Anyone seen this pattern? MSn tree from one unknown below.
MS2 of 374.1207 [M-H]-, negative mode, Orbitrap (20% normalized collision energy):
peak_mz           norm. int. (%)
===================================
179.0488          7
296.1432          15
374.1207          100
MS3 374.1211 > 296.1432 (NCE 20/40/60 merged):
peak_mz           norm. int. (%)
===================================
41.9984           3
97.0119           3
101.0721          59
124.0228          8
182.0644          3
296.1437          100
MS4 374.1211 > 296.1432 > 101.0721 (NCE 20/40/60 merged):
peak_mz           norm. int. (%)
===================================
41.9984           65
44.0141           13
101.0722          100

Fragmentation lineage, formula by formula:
C15H24N3O4S2- -(CH2O2S)-> C14H22N3O2S- -(C10H13NOS)-> C4H9N2O-
Question: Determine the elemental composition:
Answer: C15H25N3O4S2
Question: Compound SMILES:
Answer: CC(C)(NS(C)(=O)=O)C(=O)NCC(c1cccs1)N1CCOCC1
